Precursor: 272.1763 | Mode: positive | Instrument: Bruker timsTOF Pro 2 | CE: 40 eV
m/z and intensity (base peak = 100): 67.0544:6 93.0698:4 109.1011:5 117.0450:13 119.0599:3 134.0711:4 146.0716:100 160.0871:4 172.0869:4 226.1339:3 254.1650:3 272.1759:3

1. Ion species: [M+H]+
2. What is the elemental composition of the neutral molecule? C16H21N3O
3. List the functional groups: alcohol; aniline nitrogen; nitrile; pyridine; piperidine
4. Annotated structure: Cc1nc(N2CCC3(O)CCCCC3C2)ccc1C#N
